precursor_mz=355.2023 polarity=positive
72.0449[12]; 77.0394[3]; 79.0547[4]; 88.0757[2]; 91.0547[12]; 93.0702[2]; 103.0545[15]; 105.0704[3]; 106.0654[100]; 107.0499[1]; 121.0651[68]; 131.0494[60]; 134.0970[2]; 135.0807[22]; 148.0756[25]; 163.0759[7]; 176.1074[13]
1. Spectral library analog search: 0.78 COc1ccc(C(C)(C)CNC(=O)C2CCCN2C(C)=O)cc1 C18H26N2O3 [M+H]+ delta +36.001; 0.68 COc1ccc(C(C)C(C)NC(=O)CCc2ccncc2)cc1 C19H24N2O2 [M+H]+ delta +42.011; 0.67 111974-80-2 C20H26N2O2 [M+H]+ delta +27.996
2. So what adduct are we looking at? [M+H]+
3. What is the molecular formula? C21H26N2O3
4. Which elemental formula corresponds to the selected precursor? C21H27N2O3+
5. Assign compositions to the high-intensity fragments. 176.1074 C11H14NO+; 148.0756 C9H10NO+; 135.0807 C9H11O+; 131.0494 C9H7O+; 121.0651 C8H9O+; 106.0654 C7H8N+; 103.0545 C8H7+; 72.0449 C3H6NO+
6. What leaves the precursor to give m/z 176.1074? C10H13NO2
7. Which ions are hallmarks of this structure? 91.0547 = benzyl/tropylium
8. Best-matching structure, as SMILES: COc1ccccc1CCC(=O)NC(CC(=O)N(C)C)c1ccccc1
9. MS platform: Bruker timsTOF Pro 2
10. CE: 40 eV
11. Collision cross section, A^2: 181.1
